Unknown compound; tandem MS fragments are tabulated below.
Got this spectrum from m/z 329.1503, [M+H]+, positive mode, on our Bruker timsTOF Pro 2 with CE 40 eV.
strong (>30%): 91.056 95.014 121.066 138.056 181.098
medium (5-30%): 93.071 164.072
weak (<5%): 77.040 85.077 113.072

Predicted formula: C18H20N2O4
Structure, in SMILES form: N1(C(=O)c2ccco2)CCN(C(=O)Cc2ccccc2OC)CC1
